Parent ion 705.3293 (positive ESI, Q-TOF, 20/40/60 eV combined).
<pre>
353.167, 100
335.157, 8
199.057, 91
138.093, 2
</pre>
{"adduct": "[2M+H]+", "formula": "C18H22F2N2O3", "fragments": "353.167 C18H23F2N2O3+; 335.157 C18H21F2N2O2+", "smiles": "c1(OC(F)F)c(C)cc(C(=O)NC2CCC(=O)NC23CCC3)cc1C"}
